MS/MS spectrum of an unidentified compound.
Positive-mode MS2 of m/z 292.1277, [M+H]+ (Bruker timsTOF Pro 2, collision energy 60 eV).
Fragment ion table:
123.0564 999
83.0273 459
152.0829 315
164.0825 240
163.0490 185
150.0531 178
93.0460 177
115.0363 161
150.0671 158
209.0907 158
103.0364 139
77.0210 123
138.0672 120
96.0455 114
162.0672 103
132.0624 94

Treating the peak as [M+H]+ leaves a neutral of 292.1277 - 1.0073 = 291.1204 Da.
Accurate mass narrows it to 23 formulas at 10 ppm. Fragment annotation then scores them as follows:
C8H18N7O3P -1.5 ppm, 95%
C13H20F2NO2P +1.6 ppm, 100%
C12H16F3N3O2 +3.3 ppm, 100%
C15H15F2N3O +7.2 ppm, 90%
Result: C12H16F3N3O2 (+3.3 ppm, RDBE 5). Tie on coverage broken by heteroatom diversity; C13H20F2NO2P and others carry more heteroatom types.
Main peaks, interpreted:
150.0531 C6H7F3N+, loss of C6H10N2O2
132.0624 C6H8F2N+, loss of C6H9FN2O2
115.0363 C3H6F3O+, loss of C9H11N3O
103.0364 C5H5F2+, loss of C7H12FN3O2
77.0210 C3H3F2+, loss of C9H14FN3O2
Each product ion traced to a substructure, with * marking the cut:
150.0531 *N1CCC(*)(C(F)(F)F)CC1
So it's COc1cc(C)nc(N2CCC(O)(C(F)(F)F)CC2)n1, which fits C12H16F3N3O2.
